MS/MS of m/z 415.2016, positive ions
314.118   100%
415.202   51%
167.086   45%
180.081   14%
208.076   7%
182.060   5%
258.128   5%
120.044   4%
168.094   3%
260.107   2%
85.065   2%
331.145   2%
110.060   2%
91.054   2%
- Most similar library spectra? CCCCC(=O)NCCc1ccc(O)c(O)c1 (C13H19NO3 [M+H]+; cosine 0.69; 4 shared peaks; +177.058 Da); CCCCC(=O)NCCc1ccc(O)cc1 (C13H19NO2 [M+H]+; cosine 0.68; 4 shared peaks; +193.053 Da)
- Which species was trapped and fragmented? [M+H]+
- Which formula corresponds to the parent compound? C26H26N2O3
- Detected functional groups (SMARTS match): amide; benzene ring
- Please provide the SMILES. O=C(NCC1CCCO1)c1cccc(NC(=O)C(c2ccccc2)c2ccccc2)c1
- Instrument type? Orbitrap ID-X
- Collision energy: NCE 20/30/60 merged
